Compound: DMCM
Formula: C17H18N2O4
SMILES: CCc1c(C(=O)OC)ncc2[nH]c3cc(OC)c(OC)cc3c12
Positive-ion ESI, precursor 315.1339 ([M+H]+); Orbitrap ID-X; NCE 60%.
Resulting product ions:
194.0841 <6>, 209.0715 <5>, 210.0792 <5>, 211.0870 <54>, 224.0951 <6>, 239.0822 <100>, 240.0900 <13>, 255.1135 <11>
